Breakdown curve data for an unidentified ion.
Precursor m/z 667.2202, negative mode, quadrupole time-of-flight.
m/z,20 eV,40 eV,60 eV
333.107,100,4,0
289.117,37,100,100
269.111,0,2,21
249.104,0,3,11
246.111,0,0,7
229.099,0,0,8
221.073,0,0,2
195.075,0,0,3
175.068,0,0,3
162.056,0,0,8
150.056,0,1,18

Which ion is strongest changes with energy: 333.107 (C14H16F3N2O4-) at the low end, 289.117 (C13H16F3N2O2-) at the high end.
Name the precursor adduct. [2M-H]-. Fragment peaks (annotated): 333.107 C14H16F3N2O4-; 289.117 C13H16F3N2O2-; 269.111 C13H15F2N2O2-; 249.104 C13H14FN2O2-; 150.056 C8H8NO2-. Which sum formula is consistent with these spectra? C14H17F3N2O4. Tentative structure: O=C1C(NC(=O)C2(C(=O)O)CC=CC2)CCCN1CC(F)(F)F. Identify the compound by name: 1-{[2-oxo-1-(2,2,2-trifluoroethyl)piperidin-3-yl]carbamoyl}cyclopent-3-ene-1-carboxylic acid.
